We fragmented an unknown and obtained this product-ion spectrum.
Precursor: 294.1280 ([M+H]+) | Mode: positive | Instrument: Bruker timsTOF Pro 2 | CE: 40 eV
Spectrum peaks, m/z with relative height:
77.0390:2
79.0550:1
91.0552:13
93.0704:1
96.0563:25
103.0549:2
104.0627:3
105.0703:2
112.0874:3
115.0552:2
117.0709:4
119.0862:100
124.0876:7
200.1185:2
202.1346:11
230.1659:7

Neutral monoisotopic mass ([M+H]+): 294.1280 - 1.0073 = 293.1207 Da
A 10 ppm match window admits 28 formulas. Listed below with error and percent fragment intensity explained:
C11H20FN3O3S -0.7 ppm, 100%
C9H14F3N7O -1.6 ppm, 96%
C14H19N3O2S +3.2 ppm, 100%
C11H17F2N3O4 +6.9 ppm, 96%
Rather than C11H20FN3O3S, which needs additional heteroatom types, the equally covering C14H19N3O2S is selected (+3.2 ppm, RDBE 7).
Fragment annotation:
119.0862 C9H11+, loss of C5H9N3O2S
117.0709 C9H9+, loss of C5H11N3O2S
96.0563 C4H6N3+, loss of C10H14O2S
91.0552 C7H7+, loss of C7H13N3O2S; benzyl/tropylium
Observed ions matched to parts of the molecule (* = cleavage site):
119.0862 *Cc1cc(C)ccc1C
117.0709 *Cc1cc(C)ccc1C
Conclusion: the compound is CCn1c(C)nnc1S(=O)(=O)Cc1cc(C)ccc1C, formula C14H19N3O2S.
